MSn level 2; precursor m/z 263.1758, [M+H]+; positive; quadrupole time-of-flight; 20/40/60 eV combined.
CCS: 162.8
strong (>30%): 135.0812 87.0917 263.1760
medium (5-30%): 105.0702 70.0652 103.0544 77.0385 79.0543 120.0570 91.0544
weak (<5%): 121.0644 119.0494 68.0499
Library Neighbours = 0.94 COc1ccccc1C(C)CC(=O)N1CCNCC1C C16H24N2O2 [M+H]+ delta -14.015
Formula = C15H22N2O2
Precursor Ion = C15H23N2O2+
Fragments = 135.0812 C9H11O+; 105.0702 C8H9+; 103.0544 C8H7+; 87.0917 C4H11N2+; 70.0652 C4H8N+
Smiles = COc1ccc(C(C)CC(=O)N2CCC(N)C2)cc1
